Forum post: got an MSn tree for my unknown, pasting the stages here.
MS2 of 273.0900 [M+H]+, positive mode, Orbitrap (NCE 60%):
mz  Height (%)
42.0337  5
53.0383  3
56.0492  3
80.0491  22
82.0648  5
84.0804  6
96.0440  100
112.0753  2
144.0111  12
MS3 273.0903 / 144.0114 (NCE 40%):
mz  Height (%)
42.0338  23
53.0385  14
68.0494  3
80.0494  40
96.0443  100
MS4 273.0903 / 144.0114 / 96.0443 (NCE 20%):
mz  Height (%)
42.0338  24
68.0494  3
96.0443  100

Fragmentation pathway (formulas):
C11H17N2O4S+, minus C6H11NO2 gives C5H6NO2S+, minus OS gives C5H6NO+
FORMULA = C11H16N2O4S
SMILES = Cn1ccc(S(=O)(=O)N2CCC(C(=O)O)CC2)c1
